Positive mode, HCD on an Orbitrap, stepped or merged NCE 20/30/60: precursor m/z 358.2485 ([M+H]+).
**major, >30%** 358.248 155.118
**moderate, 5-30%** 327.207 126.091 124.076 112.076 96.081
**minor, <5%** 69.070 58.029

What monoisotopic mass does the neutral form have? 357.2416
Candidate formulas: C21H31N3O2 (-1.1 ppm), C16H32ClN7 (+1.3 ppm), C13H33ClFN7O (-1.9 ppm), C16H31F4N3O (+2.5 ppm); 11 CHNOPSFCl formulas within 5 ppm
Identify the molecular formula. C21H31N3O2
Assigned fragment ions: 327.207 C20H27N2O2+, 155.118 C8H15N2O+, 126.091 C7H12NO+, 112.076 C6H10NO+, 96.081 C6H10N+
Deduced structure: CNC(=O)C1CCN(CC(=O)N2CCC(Cc3ccccc3)CC2)CC1
